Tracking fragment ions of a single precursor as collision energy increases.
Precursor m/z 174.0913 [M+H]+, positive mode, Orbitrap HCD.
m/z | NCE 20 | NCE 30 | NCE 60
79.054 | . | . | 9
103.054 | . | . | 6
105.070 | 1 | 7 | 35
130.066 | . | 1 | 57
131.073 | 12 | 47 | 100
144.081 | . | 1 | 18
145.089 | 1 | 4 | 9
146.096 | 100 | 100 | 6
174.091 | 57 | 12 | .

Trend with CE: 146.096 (C10H12N+) dominant early, 131.073 (C9H9N+) dominant late.
{"formula": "C11H11NO", "class": "Organoheterocyclic compounds / Indoles and derivatives", "smiles": "Cc1cccc2c(C=O)cn(C)c12", "name": "1,7-dimethyl-1H-indole-3-carbaldehyde", "reported_from": "Lyngbya majuscula"}
